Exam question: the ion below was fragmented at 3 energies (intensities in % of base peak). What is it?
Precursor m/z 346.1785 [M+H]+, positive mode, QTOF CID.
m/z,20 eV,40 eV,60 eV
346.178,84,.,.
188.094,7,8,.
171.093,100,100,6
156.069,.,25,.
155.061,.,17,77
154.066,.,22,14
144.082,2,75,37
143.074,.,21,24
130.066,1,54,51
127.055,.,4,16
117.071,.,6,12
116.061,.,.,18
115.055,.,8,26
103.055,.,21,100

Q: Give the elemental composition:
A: C19H19N7
Q: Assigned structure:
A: Cn1cc(-c2ccccc2CNc2ncnc3c2ncn3C2CC2)cn1
